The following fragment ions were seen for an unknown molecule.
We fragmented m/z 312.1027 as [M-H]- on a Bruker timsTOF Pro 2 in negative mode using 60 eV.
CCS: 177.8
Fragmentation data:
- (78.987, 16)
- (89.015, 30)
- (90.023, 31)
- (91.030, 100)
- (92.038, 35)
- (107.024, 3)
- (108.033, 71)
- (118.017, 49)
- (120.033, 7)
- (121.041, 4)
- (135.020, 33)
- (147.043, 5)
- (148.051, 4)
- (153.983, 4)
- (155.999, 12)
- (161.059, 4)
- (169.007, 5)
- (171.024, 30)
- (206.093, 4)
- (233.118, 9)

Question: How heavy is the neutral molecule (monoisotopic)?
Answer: 313.1096
Question: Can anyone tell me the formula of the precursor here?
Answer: C13H18N3O4S-
Question: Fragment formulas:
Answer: 171.024 C6H7N2O2S-, 118.017 C6H2N2O-, 108.033 C5H4N2O-, 92.038 C5H4N2-, 91.030 C5H3N2-, 90.023 C5H2N2-, 89.015 C5HN2-, 78.987 CH3O2S-
Question: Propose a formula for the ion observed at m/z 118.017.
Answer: C6H2N2O-
Question: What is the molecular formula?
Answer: C13H19N3O4S
Question: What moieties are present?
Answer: urea; pyridine
Question: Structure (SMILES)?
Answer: O=S(C)(=O)c1ccc(NC(=O)N(C)CC2CCOC2)cn1
